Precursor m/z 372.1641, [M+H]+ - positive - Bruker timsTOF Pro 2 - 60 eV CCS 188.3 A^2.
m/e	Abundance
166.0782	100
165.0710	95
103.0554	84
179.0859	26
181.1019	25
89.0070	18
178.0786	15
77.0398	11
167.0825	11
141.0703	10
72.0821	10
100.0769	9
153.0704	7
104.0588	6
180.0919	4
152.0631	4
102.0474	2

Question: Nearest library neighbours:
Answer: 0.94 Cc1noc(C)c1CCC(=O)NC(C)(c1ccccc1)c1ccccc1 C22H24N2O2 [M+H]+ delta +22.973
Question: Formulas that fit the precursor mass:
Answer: C15H24F3NO6 (+3.4 ppm), C21H25NO3S (+3.5 ppm), C10H25N7O6S (-5.1 ppm); 71 CHNOPSFCl formulas within 10 ppm
Question: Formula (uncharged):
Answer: C21H25NO3S
Question: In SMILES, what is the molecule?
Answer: CC(C)(C(=O)NCC(c1ccccc1)c1ccccc1)S(=O)(=O)C1CC1
